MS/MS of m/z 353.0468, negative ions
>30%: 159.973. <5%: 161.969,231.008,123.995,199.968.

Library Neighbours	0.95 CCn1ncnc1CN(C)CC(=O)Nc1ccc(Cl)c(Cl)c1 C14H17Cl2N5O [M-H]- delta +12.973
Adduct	[M-H]-
Candidate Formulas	C16H16Cl2N2O3 (+0.8 ppm), C9H9F3N6O6 (+1.4 ppm), C14H12ClFN4O4 (+2.7 ppm), C10H18Cl2F2N2O5 (-5.7 ppm), C8H21ClFN4O2PS2 (+7.0 ppm); 152 CHNOPSFCl formulas within 10 ppm
Formula	C16H16Cl2N2O3
Groups	amide, benzene ring, furan, aryl chloride
Smiles	CN(CC(=O)Nc1ccc(Cl)c(Cl)c1)C(=O)CCc1ccco1
Instrument	Bruker timsTOF Pro 2
Collision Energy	60 eV
Ccs	183.2
